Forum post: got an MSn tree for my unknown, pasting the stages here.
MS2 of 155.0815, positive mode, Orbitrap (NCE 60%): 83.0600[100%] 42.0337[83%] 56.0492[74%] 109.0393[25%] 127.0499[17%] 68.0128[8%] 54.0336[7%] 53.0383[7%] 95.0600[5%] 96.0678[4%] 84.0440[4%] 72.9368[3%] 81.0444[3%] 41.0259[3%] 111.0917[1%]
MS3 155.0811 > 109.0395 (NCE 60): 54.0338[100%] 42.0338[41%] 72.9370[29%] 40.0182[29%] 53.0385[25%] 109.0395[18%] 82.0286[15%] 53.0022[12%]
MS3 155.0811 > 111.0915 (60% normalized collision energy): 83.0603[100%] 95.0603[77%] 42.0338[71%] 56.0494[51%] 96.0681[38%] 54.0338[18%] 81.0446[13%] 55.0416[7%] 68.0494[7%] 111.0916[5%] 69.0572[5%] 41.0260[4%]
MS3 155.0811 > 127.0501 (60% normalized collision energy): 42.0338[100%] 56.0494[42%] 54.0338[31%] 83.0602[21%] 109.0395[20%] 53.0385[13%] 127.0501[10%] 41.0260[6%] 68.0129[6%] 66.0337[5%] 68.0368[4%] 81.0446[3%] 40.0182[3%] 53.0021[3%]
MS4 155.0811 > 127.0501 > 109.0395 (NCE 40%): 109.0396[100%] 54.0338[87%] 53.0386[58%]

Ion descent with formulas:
C7H11N2O2+ -(C2H6O)-> C5H5N2O+
C7H11N2O2+ -(CO2)-> C6H11N2+
C7H11N2O2+ -(C2H4)-> C5H7N2O2+ -(H2O)-> C5H5N2O+
- Note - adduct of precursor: [M+H]+
- Formula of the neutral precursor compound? C7H10N2O2
- Please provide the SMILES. CCn1cc(C(=O)O)c(C)n1
